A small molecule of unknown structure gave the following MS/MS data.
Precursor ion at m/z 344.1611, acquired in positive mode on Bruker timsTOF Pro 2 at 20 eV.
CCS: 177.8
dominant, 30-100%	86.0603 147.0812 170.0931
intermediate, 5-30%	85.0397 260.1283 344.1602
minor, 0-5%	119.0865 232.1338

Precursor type [M+H]+; M(neutral) = 344.1611 - 1.0073 = 343.1538 Da.
Filtering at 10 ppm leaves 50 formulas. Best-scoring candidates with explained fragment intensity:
C11H21N9O2S -0.2 ppm, 100%
C18H21N3O4 +1.8 ppm, 100%
C13H22ClN7O2 +4.3 ppm, 100%
Parsimony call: C18H21N3O4 (+1.8 ppm, RDBE 10) beats C11H21N9O2S, which covers the fragments equally but needs more heteroatom kinds.
Explaining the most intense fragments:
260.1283 C15H18NO3+, loss of C3H4N2O
170.0931 C7H12N3O2+, loss of C11H10O2
147.0812 C10H11O+, loss of C8H11N3O3
86.0603 C4H8NO+, loss of C14H14N2O3
85.0397 C3H5N2O+, loss of C15H17NO3
Verdict: Cc1nnc(C2COCCN2C(=O)C2Cc3cc(C)c(C)cc3O2)o1 (formula C18H21N3O4).
Can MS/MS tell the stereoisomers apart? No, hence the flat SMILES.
